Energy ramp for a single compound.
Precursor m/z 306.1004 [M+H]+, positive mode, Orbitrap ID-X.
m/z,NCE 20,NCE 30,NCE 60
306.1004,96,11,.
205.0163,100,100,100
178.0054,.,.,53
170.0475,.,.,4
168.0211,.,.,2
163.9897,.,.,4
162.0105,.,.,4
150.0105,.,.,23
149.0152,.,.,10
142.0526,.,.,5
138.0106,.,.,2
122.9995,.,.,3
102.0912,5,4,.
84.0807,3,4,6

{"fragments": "205.0163 C10H6ClN2O+", "formula": "C15H16ClN3O2", "smiles": "CCC1(O)CN(C(=O)c2cn[nH]c2-c2ccccc2Cl)C1"}
